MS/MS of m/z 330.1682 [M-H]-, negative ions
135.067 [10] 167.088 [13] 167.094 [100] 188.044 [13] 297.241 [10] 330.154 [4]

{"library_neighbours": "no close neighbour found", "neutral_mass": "331.1757", "candidate_formulas": "C15H21N7O2 (-0.6 ppm), C20H23F2NO (+2.1 ppm), C10H21F4N7O (+3.3 ppm), C10H27FN5O4P (-9.0 ppm), C11H27ClFN5O3 (-9.6 ppm); 31 CHNOPSFCl formulas within 10 ppm", "formula": "C15H21N7O2", "groups": "methoxy; urea; pyridine; pyrrolidine", "smiles": "COC1CN(C(=O)Nc2ccnc(N(C)C)c2)CC1c1c[nH]nn1", "instrument": "Bruker timsTOF Pro 2", "collision_energy": "20/40/60 eV combined", "ccs": "201.8"}
